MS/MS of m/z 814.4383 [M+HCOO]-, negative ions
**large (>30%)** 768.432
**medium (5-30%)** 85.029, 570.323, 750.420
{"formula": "C43H63NO11", "class": "Macrolides and analogues / Milbemycins", "groups": "lactone; alcohol; methoxy", "name": "selamectin", "smiles": "COC1CC(OC2C(C)=CCC3CC(CC4(CCC(C)C(C5CCCCC5)O4)O3)OC(=O)C3C=C(C)C(=NO)C4OCC(=CC=CC2C)C34O)OC(C)C1O", "instrument": "Orbitrap ID-X", "collision_energy": "NCE 15"}
